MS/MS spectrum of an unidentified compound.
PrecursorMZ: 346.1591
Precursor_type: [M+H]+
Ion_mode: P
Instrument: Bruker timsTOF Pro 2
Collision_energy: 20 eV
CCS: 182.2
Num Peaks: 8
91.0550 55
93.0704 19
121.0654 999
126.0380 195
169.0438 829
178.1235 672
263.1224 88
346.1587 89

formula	C18H23N3O2S
name	1-cyclopropyl-3-[(4,5-dimethyl-1,3-thiazol-2-yl)methyl]-1-[(2-methoxyphenyl)methyl]urea
smiles	c1(C)sc(CNC(=O)N(Cc2ccccc2OC)C2CC2)nc1C
